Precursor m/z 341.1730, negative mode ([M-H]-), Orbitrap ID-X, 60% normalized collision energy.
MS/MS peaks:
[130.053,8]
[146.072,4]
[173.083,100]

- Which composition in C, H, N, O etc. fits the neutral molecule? C17H22N6O2
- Precursor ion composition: C17H21N6O2-
- IHD? 10
- Functional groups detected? lactam, urea, benzene ring
- Enter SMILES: Cc1nc(-c2cccc(NC(=O)NC(C)CN3CCCC3=O)c2)n[nH]1
